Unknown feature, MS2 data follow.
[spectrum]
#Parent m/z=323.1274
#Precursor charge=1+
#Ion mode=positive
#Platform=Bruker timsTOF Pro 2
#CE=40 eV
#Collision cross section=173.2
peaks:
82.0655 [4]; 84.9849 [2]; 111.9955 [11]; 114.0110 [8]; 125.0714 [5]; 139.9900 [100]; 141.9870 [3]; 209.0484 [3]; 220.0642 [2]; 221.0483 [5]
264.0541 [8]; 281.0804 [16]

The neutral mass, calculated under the [M+H]+ assumption, is 323.1274 - 1.0073 = 322.1201 Da.
Elemental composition C15H19ClN4O2 (+1.5 ppm, RDBE 8), picked from 60 formulas within 10 ppm.
How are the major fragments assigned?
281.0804 C12H14ClN4O2+, loss of propene (C3H6)
264.0541 C12H11ClN3O2+, loss of C3H9N
221.0483 C11H10ClN2O+, loss of C4H10N2O
139.9900 C6H3ClNO+, loss of C9H17N3O
125.0714 C6H9N2O+, loss of C9H11ClN2O
114.0110 C5H5ClN+, loss of C10H15N3O2
111.9955 C5H3ClN+, loss of C10H17N3O2
82.0655 C5H8N+, loss of C10H12ClN3O2
Putative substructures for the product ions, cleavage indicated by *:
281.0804 *N1C(=O)NC2CN(C(=O)c3ccncc3Cl)CCC21
264.0541 *C(=O)NC1CN(C(=O)c2ccncc2Cl)CCC1*
221.0483 *C1CCN(C(=O)c2ccncc2Cl)CC1*
139.9900 *C(=O)c1ccncc1Cl
Note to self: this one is CC(C)N1C(=O)NC2CN(C(=O)c3ccncc3Cl)CCC21, C15H19ClN4O2.
